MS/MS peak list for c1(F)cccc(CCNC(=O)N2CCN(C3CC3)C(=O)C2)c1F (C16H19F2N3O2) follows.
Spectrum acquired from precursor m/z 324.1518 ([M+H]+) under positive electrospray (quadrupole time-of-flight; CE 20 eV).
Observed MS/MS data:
**high [>30%]** 113.108
**mid [5-30%]** 141.103; 139.087; 324.152
**low [<5%]** 296.158; 84.081; 96.081
Collision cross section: 166.1
